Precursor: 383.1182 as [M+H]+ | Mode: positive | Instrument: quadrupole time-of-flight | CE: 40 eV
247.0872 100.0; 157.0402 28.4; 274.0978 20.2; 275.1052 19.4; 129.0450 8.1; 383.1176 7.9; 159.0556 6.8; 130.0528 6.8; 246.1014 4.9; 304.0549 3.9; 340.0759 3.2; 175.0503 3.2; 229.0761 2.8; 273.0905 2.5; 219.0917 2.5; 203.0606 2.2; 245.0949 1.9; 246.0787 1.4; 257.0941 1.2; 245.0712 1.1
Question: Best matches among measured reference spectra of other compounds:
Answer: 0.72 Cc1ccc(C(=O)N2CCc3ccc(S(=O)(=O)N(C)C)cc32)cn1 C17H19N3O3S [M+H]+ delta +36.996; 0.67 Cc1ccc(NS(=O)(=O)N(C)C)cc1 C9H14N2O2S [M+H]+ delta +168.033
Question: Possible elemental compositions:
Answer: C14H22O12 (-0.5 ppm), C19H18N4O3S (+2.5 ppm), C9H25ClFN6O3PS (-2.6 ppm), C19H18F4N2S (-4.6 ppm), C10H21F3N4O6S (-6.5 ppm); 152 CHNOPSFCl formulas within 10 ppm
Question: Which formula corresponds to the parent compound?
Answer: C19H18N4O3S
Question: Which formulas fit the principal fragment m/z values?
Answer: 274.0978 C17H12N3O+; 157.0402 C9H5N2O+; 129.0450 C8H5N2+
Question: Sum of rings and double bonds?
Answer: 13
Question: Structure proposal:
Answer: CN(C)S(=O)(=O)c1ccc2c(c1)N(C(=O)c1ccnc3ccncc13)CC2
Question: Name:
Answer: N,N-dimethyl-1-(1,6-naphthyridine-4-carbonyl)-2,3-dihydro-1H-indole-6-sulfonamide
